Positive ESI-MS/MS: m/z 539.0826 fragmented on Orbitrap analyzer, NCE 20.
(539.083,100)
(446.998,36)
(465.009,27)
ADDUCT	[M+H]+
FORMULA	C21H23N4O7PS2
CLASS	Benzodiazines
SMILES	CC(C)(C)S(=O)(=O)c1cc2c(Nc3ccc4scnc4c3)ncnc2cc1OCCOP(=O)(O)O
